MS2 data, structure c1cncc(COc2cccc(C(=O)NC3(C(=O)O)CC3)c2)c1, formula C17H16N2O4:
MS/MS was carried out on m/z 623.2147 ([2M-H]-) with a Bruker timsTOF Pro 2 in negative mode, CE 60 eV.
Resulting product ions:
m/z: 78.0342 105.0340 146.0240 160.0406 160.0768 174.0556 184.0773 188.0712 267.1138 311.1039
I(rel): 0.074 0.106 0.386 0.067 0.444 0.779 0.451 0.765 0.473 1.000
assignment: [C5H4N-] [C7H5O-] [C8H4NO2-] [C9H6NO2-] [C10H10NO-] [C10H8NO2-] [C12H10NO-] [C11H10NO2-] [C16H15N2O2-] [C17H15N2O4-]
